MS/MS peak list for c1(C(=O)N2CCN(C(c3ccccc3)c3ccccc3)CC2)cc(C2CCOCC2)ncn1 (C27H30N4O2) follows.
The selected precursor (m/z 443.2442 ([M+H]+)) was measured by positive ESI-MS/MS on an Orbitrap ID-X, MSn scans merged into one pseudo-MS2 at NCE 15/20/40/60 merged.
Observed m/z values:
115.0541/40 = C9H7+
128.0619/59 = C10H8+
139.0541/29
141.0697/35 = C11H9+
150.0462/62
151.0541/30
152.0619/396
163.0541/76 = C13H7+
164.0619/96 = C13H8+
165.0697/542 = C13H9+
166.0776/114 = C13H10+
167.0854/999 = C13H11+
